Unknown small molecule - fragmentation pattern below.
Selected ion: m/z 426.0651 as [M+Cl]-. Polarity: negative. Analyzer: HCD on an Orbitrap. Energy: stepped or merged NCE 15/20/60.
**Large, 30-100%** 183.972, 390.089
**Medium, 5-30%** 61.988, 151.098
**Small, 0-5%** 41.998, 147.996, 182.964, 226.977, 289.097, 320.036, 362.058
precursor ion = C18H19Cl3N5O-
fragments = 390.089 C18H18Cl2N5O-, 183.972 C8H4Cl2N-, 151.098 C7H11N4-
formula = C18H19Cl2N5O
rdbe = 11
smiles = CCn1cnnc1C1CCN(C(=O)c2cc3c(Cl)c(Cl)ccc3[nH]2)CC1
